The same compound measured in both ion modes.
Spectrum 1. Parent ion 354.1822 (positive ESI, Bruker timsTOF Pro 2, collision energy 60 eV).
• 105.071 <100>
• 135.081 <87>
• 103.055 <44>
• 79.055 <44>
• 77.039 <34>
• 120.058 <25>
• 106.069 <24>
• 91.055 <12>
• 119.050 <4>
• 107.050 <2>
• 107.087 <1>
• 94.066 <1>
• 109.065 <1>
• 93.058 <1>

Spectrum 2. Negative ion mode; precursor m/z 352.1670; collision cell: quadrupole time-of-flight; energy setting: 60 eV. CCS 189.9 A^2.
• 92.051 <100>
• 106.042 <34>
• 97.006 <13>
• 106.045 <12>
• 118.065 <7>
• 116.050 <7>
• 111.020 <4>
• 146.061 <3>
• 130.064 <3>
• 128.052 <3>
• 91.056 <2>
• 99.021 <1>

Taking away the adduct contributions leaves 353.1749 from 354.1822 as [M+H]+; 353.1743 from 352.1670 as [M-H]-.
Q: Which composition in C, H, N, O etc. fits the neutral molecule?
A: C20H23N3O3
Q: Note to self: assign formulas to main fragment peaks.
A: from the [M+H]+ precursor, 135.081 C9H11O+, 105.071 C8H9+, 103.055 C8H7+, 79.055 C6H7+, 77.039 C6H5+
Q: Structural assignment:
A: COc1ccc(CCNC(=O)NC2CCN(c3ccccc3)C2=O)cc1
